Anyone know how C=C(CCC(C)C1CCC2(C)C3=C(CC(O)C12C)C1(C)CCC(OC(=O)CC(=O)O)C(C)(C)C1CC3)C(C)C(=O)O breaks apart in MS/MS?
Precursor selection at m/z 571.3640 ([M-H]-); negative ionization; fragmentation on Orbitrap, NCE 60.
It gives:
59.0135 100 C2H3O2-
261.2209 49
57.0342 49 C3H5O-
259.2059 32 C18H27O-
